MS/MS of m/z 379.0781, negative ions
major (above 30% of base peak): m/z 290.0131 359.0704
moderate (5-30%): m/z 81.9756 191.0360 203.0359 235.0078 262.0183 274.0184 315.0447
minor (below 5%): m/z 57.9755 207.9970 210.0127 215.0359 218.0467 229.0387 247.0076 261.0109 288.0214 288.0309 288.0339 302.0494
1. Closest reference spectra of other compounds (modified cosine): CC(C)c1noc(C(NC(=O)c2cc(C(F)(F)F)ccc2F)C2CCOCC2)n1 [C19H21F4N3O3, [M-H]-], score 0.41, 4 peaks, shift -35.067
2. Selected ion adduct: [M-H]-
3. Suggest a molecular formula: C18H13FN6OS
4. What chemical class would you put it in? Aminothiophenes
5. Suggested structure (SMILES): N#Cc1ccc(-c2c(-c3ncn[nH]3)sc(N3CCOCC3)c2C#N)c(F)c1
6. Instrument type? Orbitrap ID-X, MSn scans merged into one pseudo-MS2
7. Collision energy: merged NCE 15/20/40/60
